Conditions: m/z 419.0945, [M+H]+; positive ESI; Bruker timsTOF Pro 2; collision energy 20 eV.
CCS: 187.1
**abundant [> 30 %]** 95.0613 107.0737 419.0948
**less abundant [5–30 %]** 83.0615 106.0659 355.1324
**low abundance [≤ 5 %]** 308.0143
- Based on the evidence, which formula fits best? C19H19ClN4O3S
- Report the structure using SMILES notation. Cc1n[nH]cc1CNC(=O)c1cc(S(=O)(=O)N(C)c2ccccc2)ccc1Cl
